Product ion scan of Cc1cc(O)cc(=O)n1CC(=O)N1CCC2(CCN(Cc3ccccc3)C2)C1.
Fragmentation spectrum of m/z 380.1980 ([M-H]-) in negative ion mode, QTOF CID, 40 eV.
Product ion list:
# S, > 30 %
136.040 [C7H6NO2-] 164.035 [C8H6NO3-]
# M, 5–30 %
92.050 [C6H6N-] 96.045 [C5H6NO-] 120.045 [C7H6NO-] 380.196 [C22H26N3O3-]
# W, ≤ 5 %
94.029 [C5H4NO-] 122.025 [C6H4NO2-]
